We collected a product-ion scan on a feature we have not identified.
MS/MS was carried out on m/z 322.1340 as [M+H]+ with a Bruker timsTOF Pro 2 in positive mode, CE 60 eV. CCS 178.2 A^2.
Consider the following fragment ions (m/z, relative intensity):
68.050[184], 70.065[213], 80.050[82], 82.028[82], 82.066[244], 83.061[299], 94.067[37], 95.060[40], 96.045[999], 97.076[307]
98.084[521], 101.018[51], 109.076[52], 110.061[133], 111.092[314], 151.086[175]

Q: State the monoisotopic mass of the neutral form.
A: 321.1259
Q: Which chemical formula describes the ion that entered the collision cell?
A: C14H20N5O2S+
Q: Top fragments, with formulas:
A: 111.092 C6H11N2+, 98.084 C5H10N2+, 97.076 C5H9N2+, 96.045 C5H6NO+, 83.061 C4H7N2+, 82.066 C5H8N+, 70.065 C4H8N+, 68.050 C4H6N+
Q: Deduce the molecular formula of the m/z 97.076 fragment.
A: C5H9N2+
Q: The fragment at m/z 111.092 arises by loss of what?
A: C8H9N3O2S
Q: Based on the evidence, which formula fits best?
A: C14H19N5O2S
Q: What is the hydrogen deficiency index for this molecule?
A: 8
Q: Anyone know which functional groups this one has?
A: amide, tertiary amine, piperazine, thiazole
Q: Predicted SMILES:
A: Cc1cc(CN2CCN(CC(=O)Nc3nccs3)CC2)on1
